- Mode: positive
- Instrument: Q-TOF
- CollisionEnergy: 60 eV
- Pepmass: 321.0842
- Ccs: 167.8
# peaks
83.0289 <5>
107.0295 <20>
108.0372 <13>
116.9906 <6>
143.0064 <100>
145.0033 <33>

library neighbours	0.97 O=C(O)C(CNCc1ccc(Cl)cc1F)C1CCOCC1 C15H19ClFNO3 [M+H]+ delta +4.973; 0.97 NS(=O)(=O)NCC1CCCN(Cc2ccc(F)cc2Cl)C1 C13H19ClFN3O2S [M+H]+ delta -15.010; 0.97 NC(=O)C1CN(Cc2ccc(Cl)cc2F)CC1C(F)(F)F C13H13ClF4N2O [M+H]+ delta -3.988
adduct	[M+H]+
candidate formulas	C15H22Cl2OS (+0.3 ppm), C13H18ClFN2O2S (+2.4 ppm), C15H17N2O2PS (+6.5 ppm), C14H10F6N2 (+6.6 ppm), C9H14FN6O4P (-9.0 ppm); 80 CHNOPSFCl formulas within 10 ppm
formula	C13H18ClFN2O2S
fragments	143.0064 C7H5ClF+; 108.0372 C7H5F+; 107.0295 C7H4F+
smiles	CCS(=O)(=O)N1CCN(Cc2ccc(F)cc2Cl)CC1
